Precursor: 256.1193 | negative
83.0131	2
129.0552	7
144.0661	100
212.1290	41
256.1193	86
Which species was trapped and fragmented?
[M-H]-
Best-fit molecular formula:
C12H19NO5
Peak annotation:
212.1290 C11H18NO3-, 144.0661 C6H10NO3-, 129.0552 C6H9O3-
List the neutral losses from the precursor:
CO2 (carbon dioxide) to 212.1290
SMILES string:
O(CC(=O)N1CCOCC1CC(=O)O)CC1CC1
Instrument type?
Bruker timsTOF Pro 2
Which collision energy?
20/40/60 eV combined
Collision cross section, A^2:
162.2
